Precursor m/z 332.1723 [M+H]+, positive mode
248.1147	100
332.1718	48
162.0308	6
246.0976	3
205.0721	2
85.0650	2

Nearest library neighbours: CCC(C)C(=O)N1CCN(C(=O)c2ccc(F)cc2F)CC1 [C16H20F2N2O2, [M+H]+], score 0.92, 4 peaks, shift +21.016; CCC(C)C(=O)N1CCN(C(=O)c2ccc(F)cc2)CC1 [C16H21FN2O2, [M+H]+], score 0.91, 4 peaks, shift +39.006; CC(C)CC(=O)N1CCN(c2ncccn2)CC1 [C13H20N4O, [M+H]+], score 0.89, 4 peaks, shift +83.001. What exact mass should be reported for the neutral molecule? 331.1644. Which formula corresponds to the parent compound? C16H21N5O3. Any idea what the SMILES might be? CC(C)(C)C(=O)N1CCN(C(=O)c2ccc3[nH]c(=O)[nH]c3n2)CC1. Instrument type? Bruker timsTOF Pro 2. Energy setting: 20 eV. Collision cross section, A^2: 177.1.
